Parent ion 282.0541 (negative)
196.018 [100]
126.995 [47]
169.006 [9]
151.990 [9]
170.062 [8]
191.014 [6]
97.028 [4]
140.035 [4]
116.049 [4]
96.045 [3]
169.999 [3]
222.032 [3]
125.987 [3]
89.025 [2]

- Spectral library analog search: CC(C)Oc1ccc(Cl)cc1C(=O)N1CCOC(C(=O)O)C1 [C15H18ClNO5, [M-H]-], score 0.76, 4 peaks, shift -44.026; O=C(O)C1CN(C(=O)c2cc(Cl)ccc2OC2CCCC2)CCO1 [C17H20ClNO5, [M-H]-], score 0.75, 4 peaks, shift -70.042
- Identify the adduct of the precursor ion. [M-H]-
- Chemical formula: C13H14ClNO4
- Which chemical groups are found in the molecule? carboxylic acid; amide; methoxy; benzene ring; aryl chloride
- Which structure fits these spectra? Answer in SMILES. COc1cc(Cl)ccc1C(=O)NC1CC(C(=O)O)C1
- Instrument: Bruker timsTOF Pro 2
- CE: 40 eV
- Collision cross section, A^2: 165.1
